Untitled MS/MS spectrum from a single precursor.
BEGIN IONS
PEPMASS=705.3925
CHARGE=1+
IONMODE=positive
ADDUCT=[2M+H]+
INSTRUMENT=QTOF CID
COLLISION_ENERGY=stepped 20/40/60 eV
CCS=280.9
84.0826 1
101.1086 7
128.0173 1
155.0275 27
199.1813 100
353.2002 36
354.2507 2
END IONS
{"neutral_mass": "352.1933", "formula": "C17H28N4O2S", "rdbe": "6", "smiles": "CCC(CC)C(=O)N1CCC(NC(=O)Nc2nc(C)c(C)s2)CC1"}
